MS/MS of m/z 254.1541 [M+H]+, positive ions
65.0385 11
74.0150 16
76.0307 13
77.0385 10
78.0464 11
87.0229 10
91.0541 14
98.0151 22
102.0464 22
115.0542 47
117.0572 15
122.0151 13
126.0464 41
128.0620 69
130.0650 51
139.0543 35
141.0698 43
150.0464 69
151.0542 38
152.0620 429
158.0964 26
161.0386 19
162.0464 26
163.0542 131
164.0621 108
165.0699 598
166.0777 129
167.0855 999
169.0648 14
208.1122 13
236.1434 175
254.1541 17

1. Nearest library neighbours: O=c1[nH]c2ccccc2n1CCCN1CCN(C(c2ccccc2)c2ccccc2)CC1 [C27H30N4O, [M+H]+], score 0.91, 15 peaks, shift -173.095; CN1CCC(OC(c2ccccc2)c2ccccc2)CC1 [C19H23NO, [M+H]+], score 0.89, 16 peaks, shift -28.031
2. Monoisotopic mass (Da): 253.1467
3. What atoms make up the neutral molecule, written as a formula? C17H19NO
4. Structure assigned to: (2s,3r)-1-(diphenylmethyl)-2-methylazetidin-3-ol
5. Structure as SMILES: CC1C(O)CN1C(c1ccccc1)c1ccccc1
6. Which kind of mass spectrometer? Orbitrap ID-X, MSn scans merged into one pseudo-MS2
7. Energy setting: NCE 15/20/40/60 merged
